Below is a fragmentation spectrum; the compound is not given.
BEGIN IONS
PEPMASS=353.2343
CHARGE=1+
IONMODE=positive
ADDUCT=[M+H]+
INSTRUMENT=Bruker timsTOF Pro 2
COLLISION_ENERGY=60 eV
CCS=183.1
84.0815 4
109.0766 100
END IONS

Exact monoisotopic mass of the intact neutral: 352.2263. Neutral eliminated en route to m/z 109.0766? C15H20N2O. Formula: C21H28N4O. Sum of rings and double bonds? 10. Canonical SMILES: Cc1c(CCC(=O)N2CCCC2CN2CCc3ccccc32)cnn1C.
